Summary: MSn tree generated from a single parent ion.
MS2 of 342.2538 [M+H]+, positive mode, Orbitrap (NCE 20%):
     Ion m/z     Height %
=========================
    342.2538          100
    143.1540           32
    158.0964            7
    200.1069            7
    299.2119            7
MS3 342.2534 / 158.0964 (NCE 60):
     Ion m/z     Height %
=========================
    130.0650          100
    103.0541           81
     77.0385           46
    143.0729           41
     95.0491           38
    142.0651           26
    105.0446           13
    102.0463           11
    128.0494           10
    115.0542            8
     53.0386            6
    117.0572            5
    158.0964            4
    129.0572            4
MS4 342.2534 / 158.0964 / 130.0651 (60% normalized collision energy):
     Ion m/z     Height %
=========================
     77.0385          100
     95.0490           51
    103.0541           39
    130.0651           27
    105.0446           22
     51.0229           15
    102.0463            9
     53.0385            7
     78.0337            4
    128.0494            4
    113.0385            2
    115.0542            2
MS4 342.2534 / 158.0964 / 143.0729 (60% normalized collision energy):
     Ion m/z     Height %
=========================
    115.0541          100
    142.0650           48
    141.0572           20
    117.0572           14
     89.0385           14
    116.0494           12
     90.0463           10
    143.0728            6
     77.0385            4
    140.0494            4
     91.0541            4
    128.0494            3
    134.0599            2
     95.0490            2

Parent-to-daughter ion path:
C21H32N3O+, minus C10H20N2O gives C11H12N+, minus C2H4 gives C9H8N+
C21H32N3O+, minus C10H20N2O gives C11H12N+, minus CH3 gives C10H9N+
Formula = C21H31N3O
Smiles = CCn1ccc2ccc(CCC(=O)N3CCN(CC(C)C)CC3)cc21
Name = 3-(1-ETHYL-1H-INDOL-6-YL)-1-[4-(2-METHYLPROPYL)PIPERAZIN-1-YL]PROPAN-1-ONE
